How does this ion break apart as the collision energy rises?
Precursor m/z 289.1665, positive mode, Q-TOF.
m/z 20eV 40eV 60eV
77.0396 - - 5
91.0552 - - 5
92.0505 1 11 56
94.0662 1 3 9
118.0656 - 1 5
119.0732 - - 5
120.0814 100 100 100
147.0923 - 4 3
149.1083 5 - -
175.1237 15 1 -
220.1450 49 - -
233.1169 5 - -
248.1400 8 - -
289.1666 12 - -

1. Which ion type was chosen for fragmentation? [M+H]+
2. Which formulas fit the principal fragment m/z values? 175.1237 C11H15N2+; 120.0814 C8H10N+; 92.0505 C6H6N+
3. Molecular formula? C15H20N4O2
4. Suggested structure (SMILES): c1c(C)ccnc1C(C)N1CC(OCc2nc(C)no2)C1
